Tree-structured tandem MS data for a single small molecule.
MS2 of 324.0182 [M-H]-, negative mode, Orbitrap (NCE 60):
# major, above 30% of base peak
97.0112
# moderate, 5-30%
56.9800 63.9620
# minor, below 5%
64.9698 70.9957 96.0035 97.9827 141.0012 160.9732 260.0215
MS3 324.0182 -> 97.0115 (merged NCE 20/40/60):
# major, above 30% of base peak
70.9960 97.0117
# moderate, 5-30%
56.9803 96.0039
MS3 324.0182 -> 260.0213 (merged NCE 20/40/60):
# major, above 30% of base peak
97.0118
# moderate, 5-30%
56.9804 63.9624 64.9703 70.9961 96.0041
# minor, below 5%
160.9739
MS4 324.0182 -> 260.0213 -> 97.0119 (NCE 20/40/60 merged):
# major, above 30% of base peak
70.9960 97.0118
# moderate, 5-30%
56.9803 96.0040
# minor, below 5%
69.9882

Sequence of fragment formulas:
C11H12F2NO4S2- -(C6H7F2NO4S)-> C5H5S-
C11H12F2NO4S2- -(CHFO2)-> C10H11FNO2S2- -(C5H6FNO2S)-> C5H5S-
Question: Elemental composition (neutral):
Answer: C11H13F2NO4S2
Question: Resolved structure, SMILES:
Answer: Cc1ccsc1S(=O)(=O)N1CCC(C(=O)O)C(F)(F)C1
